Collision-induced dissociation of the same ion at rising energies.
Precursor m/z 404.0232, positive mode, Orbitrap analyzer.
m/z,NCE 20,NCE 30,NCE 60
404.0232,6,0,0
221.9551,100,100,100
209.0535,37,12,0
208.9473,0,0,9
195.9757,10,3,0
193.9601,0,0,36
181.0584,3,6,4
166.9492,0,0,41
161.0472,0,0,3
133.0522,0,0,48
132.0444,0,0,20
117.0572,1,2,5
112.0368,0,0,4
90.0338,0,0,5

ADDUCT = [M+H]+
FORMULA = C15H13BrF3N3O2
SMILES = O=C(NC1CCN(CC(F)(F)F)C1=O)c1[nH]c2ccccc2c1Br
